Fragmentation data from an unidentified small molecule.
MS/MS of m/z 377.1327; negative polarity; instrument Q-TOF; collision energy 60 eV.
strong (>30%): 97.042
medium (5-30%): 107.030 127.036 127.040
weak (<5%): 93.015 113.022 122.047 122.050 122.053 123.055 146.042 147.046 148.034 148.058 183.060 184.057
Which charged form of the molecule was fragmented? [M-H]-
Which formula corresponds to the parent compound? C19H20F2N2O4
Q: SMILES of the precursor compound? O=C(O)c1coc(CN2C3CCC2CC(O)(Cc2ccc(F)cc2F)C3)n1
